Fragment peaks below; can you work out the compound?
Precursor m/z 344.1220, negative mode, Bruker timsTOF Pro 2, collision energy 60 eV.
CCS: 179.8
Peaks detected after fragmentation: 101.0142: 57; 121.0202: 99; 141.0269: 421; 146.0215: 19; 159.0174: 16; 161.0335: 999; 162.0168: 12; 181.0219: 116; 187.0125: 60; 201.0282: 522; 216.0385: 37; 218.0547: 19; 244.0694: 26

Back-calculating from [M-H]-, 344.1220 + 1.0073 yields a neutral mass of 345.1293 Da.
Formula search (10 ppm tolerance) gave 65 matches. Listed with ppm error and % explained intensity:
C13H23N5O2S2 -0.1 ppm, 100%
C15H18F3N3O3 -2.2 ppm, 99%
C13H18ClF2N7 +3.6 ppm, 97%
C16H22F2NO3P -3.7 ppm, 97%
Fragment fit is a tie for C15H18F3N3O3 and C13H23N5O2S2. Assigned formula C15H18F3N3O3 (-2.2 ppm, RDBE 7).
Main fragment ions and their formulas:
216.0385 C8H5F3N3O-, loss of C7H12O2
201.0282 C8H4F3N2O-, loss of C7H13NO2
187.0125 C7H2F3N2O-, loss of C8H15NO2
181.0219 C8H3F2N2O-, loss of C7H14FNO2
161.0335 C6H4F3N2-, loss of C9H13NO3
141.0269 C6H3F2N2-, loss of C9H14FNO3
121.0202 C6H2FN2-, loss of C9H15F2NO3
101.0142 C6HN2-, loss of C9H16F3NO3
Here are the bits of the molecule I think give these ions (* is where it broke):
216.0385 *N(*)CC(=O)Nc1ccc(C(F)(F)F)nc1
201.0282 *CC(=O)Nc1ccc(C(F)(F)F)nc1
187.0125 *C(=O)Nc1ccc(C(F)(F)F)nc1
161.0335 *Nc1ccc(C(F)(F)F)nc1
What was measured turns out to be C1CCN(CC(=O)Nc2ccc(C(F)(F)F)nc2)C(=O)C(OC)C1, i.e. C15H18F3N3O3.
